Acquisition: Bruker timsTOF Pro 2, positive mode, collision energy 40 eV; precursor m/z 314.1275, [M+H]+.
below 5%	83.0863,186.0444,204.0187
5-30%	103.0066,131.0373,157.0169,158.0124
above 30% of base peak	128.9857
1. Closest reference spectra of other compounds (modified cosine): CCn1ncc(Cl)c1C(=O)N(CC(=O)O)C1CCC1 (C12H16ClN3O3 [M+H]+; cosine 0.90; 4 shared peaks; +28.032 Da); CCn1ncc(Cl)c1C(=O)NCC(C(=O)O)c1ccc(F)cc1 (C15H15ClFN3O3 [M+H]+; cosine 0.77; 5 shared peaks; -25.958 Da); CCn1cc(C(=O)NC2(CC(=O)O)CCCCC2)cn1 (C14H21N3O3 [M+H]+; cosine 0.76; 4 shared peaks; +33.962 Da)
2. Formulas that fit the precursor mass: C14H20ClN3O3 (+2.9 ppm), C10H18F3N5OS (+5.8 ppm), C8H21ClN7O2P (+6.2 ppm), C10H24N3O4PS (-7.3 ppm), C19H20ClNO (-10.0 ppm); 38 CHNOPSFCl formulas within 10 ppm
3. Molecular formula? C14H20ClN3O3
4. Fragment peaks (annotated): 158.0124 C5H5ClN3O+, 157.0169 C6H6ClN2O+, 131.0373 C5H8ClN2+, 128.9857 C4H2ClN2O+, 103.0066 C3H4ClN2+
5. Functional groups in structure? carboxylic acid, amide, pyrazole, aryl chloride
6. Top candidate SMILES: CCn1ncc(Cl)c1C(=O)N(CC(=O)O)C1CCCCC1
7. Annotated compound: 2-[1-(4-chloro-1-ethyl-1H-pyrazol-5-yl)-N-cyclohexylformamido]acetic acid
